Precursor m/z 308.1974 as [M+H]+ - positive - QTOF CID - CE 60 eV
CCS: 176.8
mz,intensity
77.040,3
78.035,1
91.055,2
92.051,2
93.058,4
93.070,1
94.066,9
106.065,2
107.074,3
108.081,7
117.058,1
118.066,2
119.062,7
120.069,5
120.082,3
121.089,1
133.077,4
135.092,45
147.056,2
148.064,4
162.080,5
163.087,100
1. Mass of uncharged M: 307.1896
2. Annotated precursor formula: C16H26N3O3+
3. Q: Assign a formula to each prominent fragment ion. 163.087 C9H11N2O+; 162.080 C9H10N2O+; 135.092 C8H11N2+; 133.077 C8H9N2+; 120.069 C7H8N2+; 119.062 C7H7N2+; 108.081 C7H10N+; 94.066 C6H8N+
4. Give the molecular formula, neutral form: C16H25N3O3
5. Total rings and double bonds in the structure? 6
6. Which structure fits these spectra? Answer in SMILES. N1(C(=O)Nc2c(C)cc(C)nc2C)CCOC(COCC)C1
